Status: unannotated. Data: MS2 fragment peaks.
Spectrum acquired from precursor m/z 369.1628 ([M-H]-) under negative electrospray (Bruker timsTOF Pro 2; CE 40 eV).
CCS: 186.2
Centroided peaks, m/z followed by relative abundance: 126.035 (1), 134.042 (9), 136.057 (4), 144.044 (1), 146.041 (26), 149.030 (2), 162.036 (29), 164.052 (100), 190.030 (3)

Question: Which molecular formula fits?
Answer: C21H23FN2O3
Question: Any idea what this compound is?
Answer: 7-fluoro-2-oxo-N-({3-[(propan-2-yloxy)methyl]phenyl}methyl)-1,2,3,4-tetrahydroquinoline-4-carboxamide
Question: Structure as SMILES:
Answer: CC(C)OCc1cccc(CNC(=O)C2CC(=O)Nc3cc(F)ccc32)c1
